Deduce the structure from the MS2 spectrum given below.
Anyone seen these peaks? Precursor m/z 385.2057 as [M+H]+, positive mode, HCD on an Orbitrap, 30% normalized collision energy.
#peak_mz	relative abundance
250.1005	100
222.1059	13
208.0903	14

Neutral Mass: 384.1984
Formula: C21H28N4OS
Smiles: CCc1cccc(C)c1NC(=O)CSc1nccnc1N1CCCC(C)C1
